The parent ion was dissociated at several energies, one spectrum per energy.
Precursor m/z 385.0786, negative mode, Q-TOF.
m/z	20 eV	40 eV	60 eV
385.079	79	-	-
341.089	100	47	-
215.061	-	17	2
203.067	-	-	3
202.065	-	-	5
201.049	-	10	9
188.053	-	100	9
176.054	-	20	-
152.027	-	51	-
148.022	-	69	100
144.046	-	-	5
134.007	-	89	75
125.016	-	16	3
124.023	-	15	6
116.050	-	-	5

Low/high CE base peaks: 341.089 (C19H18ClN2S-) / 148.022 (C8H6NS-).
adduct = [M-H]-
formula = C20H19ClN2O2S
smiles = O=C(O)c1cccc(Cl)c1CN1CCC(c2nc3ccccc3s2)CC1
